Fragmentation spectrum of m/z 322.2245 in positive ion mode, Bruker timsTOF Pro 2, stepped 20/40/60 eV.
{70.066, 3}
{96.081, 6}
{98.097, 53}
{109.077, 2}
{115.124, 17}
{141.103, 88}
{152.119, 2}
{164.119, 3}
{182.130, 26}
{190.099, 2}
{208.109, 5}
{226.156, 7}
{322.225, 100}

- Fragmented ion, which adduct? [M+H]+
- Monoisotopic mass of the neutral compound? 321.2165
- Which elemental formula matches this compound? C16H27N5O2
- Major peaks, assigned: 226.156 C11H20N3O2+, 182.130 C9H16N3O+, 141.103 C7H13N2O+, 115.124 C6H15N2+, 98.097 C6H12N+
- Which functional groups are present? tertiary amine, urea, pyrrolidine, pyrazole
- Record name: 1-[(2R,3S)-2-(1,5-dimethyl-1H-pyrazol-4-yl)oxolan-3-yl]-3-[(1-methylpyrrolidin-2-yl)methyl]urea
- Propose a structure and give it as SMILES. Cc1c(C2OCCC2NC(=O)NCC2CCCN2C)cnn1C
